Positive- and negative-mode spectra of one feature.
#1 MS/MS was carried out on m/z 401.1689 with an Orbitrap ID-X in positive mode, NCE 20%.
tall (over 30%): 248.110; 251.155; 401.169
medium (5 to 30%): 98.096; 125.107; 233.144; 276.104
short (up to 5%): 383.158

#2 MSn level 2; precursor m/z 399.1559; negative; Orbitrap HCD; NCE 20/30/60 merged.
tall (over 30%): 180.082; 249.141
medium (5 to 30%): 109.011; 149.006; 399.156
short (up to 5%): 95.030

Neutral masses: 400.1616 from 401.1689 as [M+H]+; 400.1632 from 399.1559 as [M-H]-.
formula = C22H25FN2O2S
fragments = from the [M+H]+ precursor, 276.104 C15H18NO2S+, 251.155 C14H20FN2O+, 248.110 C14H18NOS+, 233.144 C14H18FN2+, 98.096 C6H12N+
name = N-[(3-FLUOROPHENYL)METHYL]-3-METHYL-1-[2-(PHENYLSULFANYL)ACETYL]PIPERIDINE-3-CARBOXAMIDE
smiles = CC1(C(=O)NCc2cccc(F)c2)CCCN(C(=O)CSc2ccccc2)C1
